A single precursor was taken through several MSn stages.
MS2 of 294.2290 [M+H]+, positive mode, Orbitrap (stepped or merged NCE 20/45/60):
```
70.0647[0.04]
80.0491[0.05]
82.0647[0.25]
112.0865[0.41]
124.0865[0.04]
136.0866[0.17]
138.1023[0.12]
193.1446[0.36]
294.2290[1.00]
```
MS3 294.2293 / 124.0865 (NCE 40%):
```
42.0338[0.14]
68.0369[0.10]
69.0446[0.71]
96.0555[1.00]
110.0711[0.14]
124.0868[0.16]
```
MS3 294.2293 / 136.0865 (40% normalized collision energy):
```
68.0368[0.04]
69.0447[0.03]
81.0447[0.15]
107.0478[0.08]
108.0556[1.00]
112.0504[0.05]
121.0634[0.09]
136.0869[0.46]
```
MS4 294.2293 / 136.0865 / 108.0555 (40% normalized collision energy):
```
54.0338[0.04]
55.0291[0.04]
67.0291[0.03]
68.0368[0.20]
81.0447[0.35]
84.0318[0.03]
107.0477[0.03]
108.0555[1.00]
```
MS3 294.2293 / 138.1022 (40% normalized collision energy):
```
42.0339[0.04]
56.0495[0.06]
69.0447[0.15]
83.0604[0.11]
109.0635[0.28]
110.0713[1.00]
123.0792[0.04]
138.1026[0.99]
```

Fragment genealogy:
C15H28N5O+, minus C9H18N2O gives C6H10N3+
C15H28N5O+, minus C8H18N2O gives C7H10N3+, minus C2H4 gives C5H6N3+
C15H28N5O+, minus C8H16N2O gives C7H12N3+
FORMULA	C15H27N5O
SMILES	CCN(CC)C(=O)CN1CCN(c2nccn2CC)CC1
